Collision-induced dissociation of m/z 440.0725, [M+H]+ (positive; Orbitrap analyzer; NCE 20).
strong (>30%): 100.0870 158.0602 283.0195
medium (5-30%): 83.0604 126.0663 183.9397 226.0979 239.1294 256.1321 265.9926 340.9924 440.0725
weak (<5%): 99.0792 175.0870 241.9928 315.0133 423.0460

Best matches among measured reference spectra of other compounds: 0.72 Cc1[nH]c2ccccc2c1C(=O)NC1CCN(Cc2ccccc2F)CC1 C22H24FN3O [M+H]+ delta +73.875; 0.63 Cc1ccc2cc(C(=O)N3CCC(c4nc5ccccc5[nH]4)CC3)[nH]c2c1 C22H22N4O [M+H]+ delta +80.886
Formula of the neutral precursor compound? C20H18BrN5O2
Interpreted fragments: 283.0195 C10H12BrN4O+; 239.1294 C14H15N4+; 100.0870 C4H10N3+
Give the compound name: 5-BROMO-N-METHYL-N-{2-[5-(5-METHYL-1H-INDOL-2-YL)-1,2,4-OXADIAZOL-3-YL]ETHYL}PYRIDINE-3-CARBOXAMIDE
Report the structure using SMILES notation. Cc1ccc2[nH]c(-c3nc(CCN(C)C(=O)c4cncc(Br)c4)no3)cc2c1
